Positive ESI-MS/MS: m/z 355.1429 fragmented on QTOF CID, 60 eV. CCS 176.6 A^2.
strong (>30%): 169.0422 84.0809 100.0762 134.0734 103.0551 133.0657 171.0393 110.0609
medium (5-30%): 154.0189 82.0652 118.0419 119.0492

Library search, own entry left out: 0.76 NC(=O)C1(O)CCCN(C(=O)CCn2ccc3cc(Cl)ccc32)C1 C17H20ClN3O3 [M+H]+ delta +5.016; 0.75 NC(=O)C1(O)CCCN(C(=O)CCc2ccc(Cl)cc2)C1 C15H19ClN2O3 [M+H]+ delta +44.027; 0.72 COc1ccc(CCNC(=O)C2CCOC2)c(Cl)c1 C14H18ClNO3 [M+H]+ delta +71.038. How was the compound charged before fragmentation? [M+H]+. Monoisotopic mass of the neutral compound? 354.1346. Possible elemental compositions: C12H20F2N4O6 (+1.5 ppm), C17H23ClN2O4 (+2.8 ppm), C7H22Cl2F2N10 (-5.0 ppm); 76 CHNOPSFCl formulas within 10 ppm. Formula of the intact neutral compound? C17H23ClN2O4. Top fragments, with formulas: 169.0422 C9H10ClO+; 100.0762 C5H10NO+; 84.0809 C5H10N+. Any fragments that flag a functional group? 84.0809 = tetrahydropyridinium (piperidine type). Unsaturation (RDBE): 7. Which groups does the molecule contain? amide, alcohol, methoxy, benzene ring, piperidine, aryl chloride. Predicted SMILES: COc1ccc(CCNC(=O)C2(O)CCCN(C(C)=O)C2)c(Cl)c1. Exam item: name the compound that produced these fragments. 1-acetyl-N-[2-(2-chloro-4-methoxyphenyl)ethyl]-3-hydroxypiperidine-3-carboxamide.
